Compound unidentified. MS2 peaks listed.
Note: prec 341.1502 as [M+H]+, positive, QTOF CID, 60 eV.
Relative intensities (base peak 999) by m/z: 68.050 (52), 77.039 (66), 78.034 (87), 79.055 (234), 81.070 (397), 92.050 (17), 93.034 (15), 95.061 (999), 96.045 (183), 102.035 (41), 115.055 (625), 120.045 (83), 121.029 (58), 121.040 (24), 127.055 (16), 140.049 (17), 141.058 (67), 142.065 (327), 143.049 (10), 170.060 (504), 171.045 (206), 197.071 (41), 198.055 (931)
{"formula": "C19H20N2O4", "smiles": "O=C(NC1CCC(C(=O)O)CC1)c1ccccc1Oc1cccnc1"}
